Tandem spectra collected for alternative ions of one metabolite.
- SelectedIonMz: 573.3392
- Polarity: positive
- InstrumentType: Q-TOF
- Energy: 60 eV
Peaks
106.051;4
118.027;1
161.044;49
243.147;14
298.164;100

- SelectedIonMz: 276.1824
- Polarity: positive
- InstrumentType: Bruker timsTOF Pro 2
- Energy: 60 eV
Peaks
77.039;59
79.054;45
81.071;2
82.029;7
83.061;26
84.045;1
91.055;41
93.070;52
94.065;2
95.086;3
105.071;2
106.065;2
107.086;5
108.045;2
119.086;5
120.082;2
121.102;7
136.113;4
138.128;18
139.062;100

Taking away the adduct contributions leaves 275.1750 from 573.3392 as [2M+Na]+, 275.1751 from 276.1824 as [M+H]+.
Q: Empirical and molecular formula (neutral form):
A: C14H21N5O
Q: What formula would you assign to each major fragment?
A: from the [M+H]+ precursor, 139.062 C5H7N4O+; 93.070 C7H9+; 91.055 C7H7+; 79.054 C6H7+; 77.039 C6H5+
Q: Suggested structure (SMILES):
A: Cc1c(NC(=O)N2CC3C4CCC(C4)C3C2)nnn1C
